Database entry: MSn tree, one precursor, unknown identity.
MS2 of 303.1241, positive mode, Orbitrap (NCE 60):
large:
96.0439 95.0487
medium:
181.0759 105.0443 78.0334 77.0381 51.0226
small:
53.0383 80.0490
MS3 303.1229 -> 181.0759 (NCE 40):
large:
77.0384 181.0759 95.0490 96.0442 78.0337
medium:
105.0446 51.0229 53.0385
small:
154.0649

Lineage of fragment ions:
C18H15N4O+ -(C6H6N2O)-> C12H9N2+
{"adduct": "[M+H]+", "formula": "C18H14N4O", "smiles": "O=C(NN=C(c1ccccc1)c1ccccn1)c1ccccn1", "name": "N'-[phenyl(2-pyridinyl)methylene]-2-pyridinecarbohydrazide"}
